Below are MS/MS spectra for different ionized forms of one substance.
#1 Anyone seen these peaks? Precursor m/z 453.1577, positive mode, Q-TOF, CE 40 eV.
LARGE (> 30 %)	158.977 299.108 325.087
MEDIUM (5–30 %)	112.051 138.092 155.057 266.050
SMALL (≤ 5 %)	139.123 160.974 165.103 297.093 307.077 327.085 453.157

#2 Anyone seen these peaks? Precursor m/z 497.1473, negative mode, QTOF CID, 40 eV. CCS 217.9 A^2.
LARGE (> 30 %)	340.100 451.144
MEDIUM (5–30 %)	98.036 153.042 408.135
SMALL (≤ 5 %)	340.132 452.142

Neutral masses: 452.1504 from 453.1577 as [M+H]+; 452.1491 from 497.1473 as [M+HCOO]-.
formula: C20H26Cl2N6O2
fragments: from the [M+H]+ precursor, 325.087 C16H19Cl2N2O+; 299.108 C15H21Cl2N2+; 158.977 C7H5Cl2+; 155.057 C5H7N4O2+; 138.092 C8H12NO+
smiles: Clc1ccc(CN2CCC3(CCCN(C(=O)NCc4n[nH]c(=O)n4C)C3)C2)cc1Cl
